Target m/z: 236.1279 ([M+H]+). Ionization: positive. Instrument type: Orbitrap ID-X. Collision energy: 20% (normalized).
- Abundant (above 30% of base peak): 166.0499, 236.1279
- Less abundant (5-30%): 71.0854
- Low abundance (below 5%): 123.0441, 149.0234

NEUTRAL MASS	235.1208
FORMULA	C13H17NO3
GROUPS	carboxylic acid; amide; benzene ring
SMILES	CC(C)(C)CNC(=O)c1ccc(C(=O)O)cc1
NAME	4-[(2,2-dimethylpropyl)carbamoyl]benzoic acid
